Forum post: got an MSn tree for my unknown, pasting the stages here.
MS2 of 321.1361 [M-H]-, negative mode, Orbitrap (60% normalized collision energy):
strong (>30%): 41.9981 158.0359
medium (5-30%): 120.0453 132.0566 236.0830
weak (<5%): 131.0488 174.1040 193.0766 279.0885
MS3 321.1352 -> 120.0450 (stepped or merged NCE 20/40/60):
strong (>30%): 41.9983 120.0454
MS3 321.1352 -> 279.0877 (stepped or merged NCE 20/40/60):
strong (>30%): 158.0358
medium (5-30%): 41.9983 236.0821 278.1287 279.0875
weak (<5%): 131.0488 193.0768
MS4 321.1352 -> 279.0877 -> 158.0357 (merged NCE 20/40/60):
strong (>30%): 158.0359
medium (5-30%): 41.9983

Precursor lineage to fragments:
C18H17N4O2- -(C11H11N3O)-> C7H6NO-
C18H17N4O2- -(C3H6)-> C15H11N4O2- -(C7H7NO)-> C8H4N3O-
formula: C18H18N4O2
name: Takinib
smiles: CCCn1c(NC(=O)c2cccc(C(N)=O)c2)nc2ccccc21
